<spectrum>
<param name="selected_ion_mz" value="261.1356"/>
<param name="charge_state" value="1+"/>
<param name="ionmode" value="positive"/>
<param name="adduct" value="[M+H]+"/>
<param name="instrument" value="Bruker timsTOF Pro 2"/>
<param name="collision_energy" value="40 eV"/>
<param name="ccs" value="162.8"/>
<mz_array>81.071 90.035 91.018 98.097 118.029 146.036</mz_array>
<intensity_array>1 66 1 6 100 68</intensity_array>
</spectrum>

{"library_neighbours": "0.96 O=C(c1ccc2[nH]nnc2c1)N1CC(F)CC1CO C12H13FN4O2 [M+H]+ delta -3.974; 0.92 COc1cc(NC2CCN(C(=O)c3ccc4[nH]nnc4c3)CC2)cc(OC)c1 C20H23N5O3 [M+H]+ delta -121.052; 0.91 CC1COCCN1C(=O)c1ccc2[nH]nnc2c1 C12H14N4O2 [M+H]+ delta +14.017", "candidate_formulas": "C12H21ClN2O2 (-3.2 ppm), C13H16N4O2 (+3.8 ppm), C8H17ClN8 (+7.1 ppm), C12H20O6 (+9.0 ppm); 12 CHNOPSFCl formulas within 10 ppm", "formula": "C13H16N4O2", "fragments": "146.036 C7H4N3O+, 98.097 C6H12N+", "smiles": "CCC1(O)CCN(C(=O)c2ccc3[nH]nnc3c2)C1"}
